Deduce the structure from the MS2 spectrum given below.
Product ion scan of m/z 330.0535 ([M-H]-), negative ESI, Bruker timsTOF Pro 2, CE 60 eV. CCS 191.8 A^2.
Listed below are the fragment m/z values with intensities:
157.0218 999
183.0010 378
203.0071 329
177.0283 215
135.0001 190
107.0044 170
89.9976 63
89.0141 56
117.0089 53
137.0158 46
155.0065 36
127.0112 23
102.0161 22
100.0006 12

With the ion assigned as [M-H]-, the free molecule has mass 330.0535 + 1.0073 = 331.0608.
Of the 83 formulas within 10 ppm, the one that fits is C13H12F3N3O2S (+1.6 ppm, RDBE 8).
Reading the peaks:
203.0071 C7H2F3N2O2-, loss of C6H9NS
183.0010 C7HF2N2O2-, loss of C6H10FNS
177.0283 C6H4F3N2O-, loss of C7H7NOS
157.0218 C6H3F2N2O-, loss of C7H8FNOS
89.9976 C5NO-, loss of C8H11F3N2OS
The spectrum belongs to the C13H12F3N3O2S compound O=C(NCCc1ccsc1)Nc1cc(C(F)(F)F)c[nH]c1=O.
